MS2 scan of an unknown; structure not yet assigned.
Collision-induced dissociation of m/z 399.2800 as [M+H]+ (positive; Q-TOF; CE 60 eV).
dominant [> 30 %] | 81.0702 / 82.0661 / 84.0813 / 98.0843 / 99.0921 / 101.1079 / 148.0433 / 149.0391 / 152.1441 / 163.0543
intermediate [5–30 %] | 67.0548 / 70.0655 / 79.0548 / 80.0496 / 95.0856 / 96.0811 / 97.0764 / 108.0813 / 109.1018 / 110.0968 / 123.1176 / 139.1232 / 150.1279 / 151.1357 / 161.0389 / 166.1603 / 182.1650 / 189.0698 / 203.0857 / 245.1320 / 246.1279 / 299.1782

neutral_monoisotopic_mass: 398.2715. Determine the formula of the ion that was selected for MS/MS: C20H39N4O2S+. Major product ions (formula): 152.1441 C10H18N+, 99.0921 C5H11N2+, 84.0813 C5H10N+. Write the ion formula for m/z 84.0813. C5H10N+. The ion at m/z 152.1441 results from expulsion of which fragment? C10H21N3O2S. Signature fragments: 84.0813 = tetrahydropyridinium (piperidine type). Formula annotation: C20H38N4O2S. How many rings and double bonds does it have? 4. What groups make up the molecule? tertiary amine, sulfonamide, piperidine, piperazine. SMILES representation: CN1CCN(C2CCN(S(=O)(=O)N3CCC4(CCCCC4)CC3)CC2)CC1.
